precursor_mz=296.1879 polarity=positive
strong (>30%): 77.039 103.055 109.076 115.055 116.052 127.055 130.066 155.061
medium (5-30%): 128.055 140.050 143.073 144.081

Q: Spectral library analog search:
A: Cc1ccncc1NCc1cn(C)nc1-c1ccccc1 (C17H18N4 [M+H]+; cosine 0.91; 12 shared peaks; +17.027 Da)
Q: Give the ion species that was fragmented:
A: [M+H]+
Q: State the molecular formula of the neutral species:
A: C17H21N5
Q: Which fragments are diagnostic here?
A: 77.039 = phenyl
Q: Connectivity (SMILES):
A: CC(NCc1cn(C)nc1-c1ccccc1)c1nccn1C
Q: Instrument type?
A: Bruker timsTOF Pro 2
Q: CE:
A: 60 eV
Q: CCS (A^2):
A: 166.1
